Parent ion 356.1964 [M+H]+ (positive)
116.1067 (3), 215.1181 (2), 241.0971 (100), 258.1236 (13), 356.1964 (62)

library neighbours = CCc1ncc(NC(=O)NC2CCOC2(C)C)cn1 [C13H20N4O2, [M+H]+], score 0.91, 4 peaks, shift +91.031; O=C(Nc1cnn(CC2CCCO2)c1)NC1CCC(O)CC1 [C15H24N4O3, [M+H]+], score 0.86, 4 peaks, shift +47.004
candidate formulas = C16H29F3NO2P (+0.9 ppm), C20H25N3O3 (-1.3 ppm), C14H31Cl2N5O (-4.1 ppm), C13H30FN5OS2 (+4.3 ppm); 21 CHNOPSFCl formulas within 5 ppm
formula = C20H25N3O3
smiles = Cc1cccc(Oc2ccc(NC(=O)NC3(C)CCOCC3)cn2)c1C
instrument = Orbitrap ID-X
collision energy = NCE 20
